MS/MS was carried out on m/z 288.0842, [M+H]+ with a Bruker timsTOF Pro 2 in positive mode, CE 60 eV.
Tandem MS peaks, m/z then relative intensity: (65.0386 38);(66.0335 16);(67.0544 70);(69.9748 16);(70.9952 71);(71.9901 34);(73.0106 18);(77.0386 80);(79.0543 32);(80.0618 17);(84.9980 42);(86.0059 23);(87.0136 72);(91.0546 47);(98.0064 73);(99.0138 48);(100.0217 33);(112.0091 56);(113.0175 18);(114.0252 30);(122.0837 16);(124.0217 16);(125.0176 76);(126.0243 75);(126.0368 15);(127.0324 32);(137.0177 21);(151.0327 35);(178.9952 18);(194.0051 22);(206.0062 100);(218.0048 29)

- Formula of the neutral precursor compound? C11H17N3O2S2
- Notes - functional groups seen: sulfonamide; piperidine; thiazole
- Give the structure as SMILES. C=CC1CCCCN1c1nc(C)c(S(N)(=O)=O)s1
- Which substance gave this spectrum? 2-(2-ethenylpiperidin-1-yl)-4-methyl-1,3-thiazole-5-sulfonamide
